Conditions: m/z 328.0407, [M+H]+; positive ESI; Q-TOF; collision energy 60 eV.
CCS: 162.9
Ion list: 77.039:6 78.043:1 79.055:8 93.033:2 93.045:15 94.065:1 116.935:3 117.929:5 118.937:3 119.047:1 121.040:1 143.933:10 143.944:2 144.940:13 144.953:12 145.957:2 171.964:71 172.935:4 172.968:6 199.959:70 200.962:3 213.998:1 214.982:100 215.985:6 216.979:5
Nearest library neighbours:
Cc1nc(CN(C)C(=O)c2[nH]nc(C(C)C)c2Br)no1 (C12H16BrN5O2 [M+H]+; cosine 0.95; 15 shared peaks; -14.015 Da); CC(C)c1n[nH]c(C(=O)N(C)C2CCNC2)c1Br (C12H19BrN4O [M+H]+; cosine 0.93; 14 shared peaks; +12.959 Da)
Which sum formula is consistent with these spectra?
C11H14BrN5O2
Which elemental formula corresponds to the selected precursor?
C11H15BrN5O2+
Which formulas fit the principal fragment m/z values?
214.982 C7H8BrN2O+; 172.935 C4H2BrN2O+; 171.964 C5H5BrN2+; 144.940 C3H2BrN2+; 143.933 C3HBrN2+
Detected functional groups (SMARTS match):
amide, pyrazole, aryl bromide
Annotated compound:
4-bromo-N-[1-(1,2,4-oxadiazol-3-yl)ethyl]-3-(propan-2-yl)-1H-pyrazole-5-carboxamide
Which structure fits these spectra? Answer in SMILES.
CC(C)c1n[nH]c(C(=O)NC(C)c2ncon2)c1Br
